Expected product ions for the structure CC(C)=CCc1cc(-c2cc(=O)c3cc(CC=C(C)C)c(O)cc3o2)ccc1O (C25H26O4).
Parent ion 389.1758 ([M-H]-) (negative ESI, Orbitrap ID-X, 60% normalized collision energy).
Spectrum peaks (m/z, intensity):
389.176=161 | 334.120=999 | 333.113=310 | 319.097=287 | 317.118=70 | 305.118=57 | 291.066=966 | 279.066=696 | 278.058=873 | 251.070=96 | 221.081=65 | 203.070=139 | 185.096=789 | 159.081=88 | 130.042=360
